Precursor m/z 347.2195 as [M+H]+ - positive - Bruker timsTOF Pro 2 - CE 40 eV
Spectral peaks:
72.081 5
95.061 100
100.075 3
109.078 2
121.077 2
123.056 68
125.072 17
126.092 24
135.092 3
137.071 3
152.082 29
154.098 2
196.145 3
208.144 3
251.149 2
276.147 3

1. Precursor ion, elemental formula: C17H27N6O2+
2. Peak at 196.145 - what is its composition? C10H18N3O+
3. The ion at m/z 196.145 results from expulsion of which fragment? C7H9N3O
4. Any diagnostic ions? 100.075 = methylene-morpholinium
5. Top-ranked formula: C17H26N6O2
6. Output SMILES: CCN1CCOC(CNC(=O)Cc2nc[nH]c2C)C1c1ccnn1C
